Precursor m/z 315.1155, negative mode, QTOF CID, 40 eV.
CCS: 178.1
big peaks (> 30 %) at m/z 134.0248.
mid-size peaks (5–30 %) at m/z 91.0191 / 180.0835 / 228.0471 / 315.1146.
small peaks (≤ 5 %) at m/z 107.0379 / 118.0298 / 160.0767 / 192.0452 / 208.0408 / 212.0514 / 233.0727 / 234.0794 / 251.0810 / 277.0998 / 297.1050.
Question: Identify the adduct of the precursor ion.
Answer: [M-H]-
Question: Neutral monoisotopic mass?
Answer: 316.1223
Question: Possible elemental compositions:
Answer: C17H17FN2O3 (+1.4 ppm), C12H20N4O4S (+7.1 ppm), C15H17ClN6 (+7.8 ppm); 52 CHNOPSFCl formulas within 10 ppm
Question: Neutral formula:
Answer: C17H17FN2O3
Question: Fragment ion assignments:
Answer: 297.1050 C17H14FN2O2-, 234.0794 C15H10N2O-, 228.0471 C13H7FNO2-, 192.0452 C13H6NO-, 180.0835 C10H11FNO-, 134.0248 C7H4NO2-, 91.0191 C6H3O-
Question: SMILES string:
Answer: O=C(Nc1ccccc1O)c1ccc(N2CCOCC2)c(F)c1
